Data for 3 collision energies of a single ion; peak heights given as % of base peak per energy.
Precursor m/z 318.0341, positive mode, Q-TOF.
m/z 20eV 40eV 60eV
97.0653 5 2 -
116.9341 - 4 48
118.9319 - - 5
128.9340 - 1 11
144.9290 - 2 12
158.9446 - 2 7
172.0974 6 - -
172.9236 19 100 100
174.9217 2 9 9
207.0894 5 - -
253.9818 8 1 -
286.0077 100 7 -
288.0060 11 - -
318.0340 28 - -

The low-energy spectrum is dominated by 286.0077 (C11H13BrNO3+), the high-energy spectrum by 172.9236 (C5H2BrO2+).
1. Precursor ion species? [M+H]+
2. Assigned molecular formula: C12H16BrNO4
3. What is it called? (2S,4R)-1-(3-bromofuran-2-carbonyl)-4-methoxy-2-(methoxymethyl)pyrrolidine
4. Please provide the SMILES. COCC1CC(OC)CN1C(=O)c1occc1Br
